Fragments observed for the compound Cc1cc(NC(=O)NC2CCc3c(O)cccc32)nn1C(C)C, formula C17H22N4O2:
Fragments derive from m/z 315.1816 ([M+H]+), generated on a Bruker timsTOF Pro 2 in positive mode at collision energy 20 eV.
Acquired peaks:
183.124  100 (C8H15N4O+), 133.065  21 (C9H9O+), 166.098  11 (C8H12N3O+), 141.077  3 (C5H9N4O+), 124.051  3 (C5H6N3O+)
Collision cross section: 179.5
